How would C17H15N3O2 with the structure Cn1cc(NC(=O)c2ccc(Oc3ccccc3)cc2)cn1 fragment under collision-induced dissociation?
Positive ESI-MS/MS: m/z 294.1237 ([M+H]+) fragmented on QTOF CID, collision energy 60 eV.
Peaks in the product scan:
> 30 %: 115.0549, 141.0706 [C11H9+]. 5–30 %: 168.0576 [C10H6N3+], 197.0611 [C13H9O2+]. ≤ 5 %: 77.0392 [C6H5+], 91.0548, 121.0292 [C7H5O2+], 139.0551 [C11H7+].
CCS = 182.0
